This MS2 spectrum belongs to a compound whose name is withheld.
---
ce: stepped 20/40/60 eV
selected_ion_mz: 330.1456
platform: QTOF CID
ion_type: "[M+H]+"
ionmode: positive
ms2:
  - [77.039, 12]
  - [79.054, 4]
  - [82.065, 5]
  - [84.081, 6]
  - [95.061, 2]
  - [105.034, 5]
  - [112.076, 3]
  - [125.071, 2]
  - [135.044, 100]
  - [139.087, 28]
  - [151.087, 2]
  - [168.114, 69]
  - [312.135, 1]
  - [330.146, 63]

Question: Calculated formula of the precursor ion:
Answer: C17H20N3O4+
Question: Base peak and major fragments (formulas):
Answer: 168.114 C8H14N3O+; 139.087 C7H11N2O+; 135.044 C8H7O2+; 84.081 C5H10N+; 77.039 C6H5+
Question: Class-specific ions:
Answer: 135.044 = methylenedioxybenzyl or methoxybenzoyl; 84.081 = tetrahydropyridinium (piperidine type); 77.039 = phenyl
Question: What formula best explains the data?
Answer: C17H19N3O4
Question: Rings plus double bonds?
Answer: 10
Question: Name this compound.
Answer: 2-(1,3-dioxaindan-5-yl)-1-[3-(3-methyl-1,2,4-oxadiazol-5-yl)piperidin-1-yl]ethan-1-one
Question: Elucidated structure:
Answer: Cc1noc(C2CCCN(C(=O)Cc3ccc4c(c3)OCO4)C2)n1
